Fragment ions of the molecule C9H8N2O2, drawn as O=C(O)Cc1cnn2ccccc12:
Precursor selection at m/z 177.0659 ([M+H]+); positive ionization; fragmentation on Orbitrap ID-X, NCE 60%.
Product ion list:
|#|peak_mz|intensity %|
|---|---|---|
|1|51.0228|3|
|2|65.0383|2|
|3|77.0383|2|
|4|78.0336|14|
|5|79.0540|2|
|6|86.0033|4|
|7|89.0383|4|
|8|91.0414|3|
|9|93.0570|15|
|10|95.0489|7|
|11|96.0441|64|
|12|104.0492|100|
|13|105.0570|6|
|14|106.0649|17|
|15|116.0493|3|
|16|118.0523|17|
|17|131.0602|54|
|18|132.0442|2|
|19|132.0680|3|
|20|133.0759|4|
